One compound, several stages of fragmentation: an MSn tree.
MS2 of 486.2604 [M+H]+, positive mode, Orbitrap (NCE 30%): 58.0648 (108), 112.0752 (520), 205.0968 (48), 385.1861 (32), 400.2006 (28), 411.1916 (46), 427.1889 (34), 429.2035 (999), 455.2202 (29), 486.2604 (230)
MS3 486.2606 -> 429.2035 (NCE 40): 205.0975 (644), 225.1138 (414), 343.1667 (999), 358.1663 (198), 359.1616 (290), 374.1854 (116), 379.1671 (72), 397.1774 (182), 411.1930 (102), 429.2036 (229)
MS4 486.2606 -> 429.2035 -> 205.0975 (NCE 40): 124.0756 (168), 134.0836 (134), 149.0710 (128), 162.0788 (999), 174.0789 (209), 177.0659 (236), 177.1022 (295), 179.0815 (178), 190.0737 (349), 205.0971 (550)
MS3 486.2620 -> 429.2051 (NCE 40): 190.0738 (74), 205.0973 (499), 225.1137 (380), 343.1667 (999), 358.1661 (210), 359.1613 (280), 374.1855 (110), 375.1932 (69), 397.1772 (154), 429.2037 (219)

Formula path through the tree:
C27H32N7O2+ -(C3H7N)-> C24H25N6O2+ -(C13H12N4)-> C11H13N2O2+
Question: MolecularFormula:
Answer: C27H31N7O2
Question: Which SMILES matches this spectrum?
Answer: C=CC(=O)Nc1cc(Nc2nccc(-c3cn(C)c4ccccc34)n2)c(OC)cc1N(C)CCNC
